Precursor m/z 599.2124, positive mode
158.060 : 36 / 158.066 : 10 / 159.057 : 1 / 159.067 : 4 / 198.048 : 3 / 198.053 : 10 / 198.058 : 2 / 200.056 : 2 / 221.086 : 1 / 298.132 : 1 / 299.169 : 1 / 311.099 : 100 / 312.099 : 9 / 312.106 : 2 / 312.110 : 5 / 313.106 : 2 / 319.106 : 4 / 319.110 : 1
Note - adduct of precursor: [2M+Na]+. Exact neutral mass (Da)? 288.1110. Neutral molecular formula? C15H16N2O4. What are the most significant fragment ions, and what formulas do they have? 158.060 C10H8NO+. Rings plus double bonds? 9. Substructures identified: carboxylic acid, amide, benzene ring, indole, morpholine. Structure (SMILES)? Cn1cc(C(=O)N2CCOCC2C(=O)O)c2ccccc21. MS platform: Bruker timsTOF Pro 2. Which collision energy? stepped 20/40/60 eV. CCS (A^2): 235.8.
